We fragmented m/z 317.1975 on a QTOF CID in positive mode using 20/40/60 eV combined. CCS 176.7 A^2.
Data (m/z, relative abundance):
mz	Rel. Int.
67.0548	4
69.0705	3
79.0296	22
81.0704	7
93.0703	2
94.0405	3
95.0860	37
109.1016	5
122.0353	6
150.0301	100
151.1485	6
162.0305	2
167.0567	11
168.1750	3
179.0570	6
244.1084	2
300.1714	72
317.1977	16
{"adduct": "[M+H]+", "formula": "C17H24N4O2", "smiles": "CC(C)C1N(C(=O)c2nccnc2C(N)=O)CC12CCCCC2"}
